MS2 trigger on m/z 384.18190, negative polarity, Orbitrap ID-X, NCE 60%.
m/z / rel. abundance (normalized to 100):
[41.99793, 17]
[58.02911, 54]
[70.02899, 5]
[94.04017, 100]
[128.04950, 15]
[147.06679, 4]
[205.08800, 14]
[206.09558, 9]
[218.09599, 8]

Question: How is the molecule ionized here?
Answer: [M-H]-
Question: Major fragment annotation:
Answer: 94.04017 C4H4N3-; 58.02911 C2H4NO-; 41.99793 CNO-
Question: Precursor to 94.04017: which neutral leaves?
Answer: C19H18N2O
Question: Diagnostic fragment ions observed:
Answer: 41.99793 = cyanate
Question: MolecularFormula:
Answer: C23H23N5O
Question: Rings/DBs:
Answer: 15
Question: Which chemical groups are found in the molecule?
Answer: amide; aniline nitrogen; benzene ring; indole; pyrimidine
Question: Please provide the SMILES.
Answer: c1ccc(C(CNC(=O)CCNc2ncccn2)c2c[nH]c3ccccc23)cc1
